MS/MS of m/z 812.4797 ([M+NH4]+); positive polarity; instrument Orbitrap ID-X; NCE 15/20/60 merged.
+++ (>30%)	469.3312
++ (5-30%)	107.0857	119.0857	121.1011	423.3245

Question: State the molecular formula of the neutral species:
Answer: C42H66O14
Question: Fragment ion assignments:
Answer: 469.3312 C30H45O4+; 423.3245 C29H43O2+; 121.1011 C9H13+; 119.0857 C9H11+; 107.0857 C8H11+
Question: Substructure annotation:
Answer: carboxylic acid; ester; alcohol; glycoside
Question: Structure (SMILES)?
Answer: CC1OC(OC2CCC3(C)C(CCC4(C)C3CC=C3C5CC(C)(C)CCC5(C(=O)OC5OC(CO)C(O)C(O)C5O)CCC34C(=O)O)C2(C)C)C(O)C(O)C1O
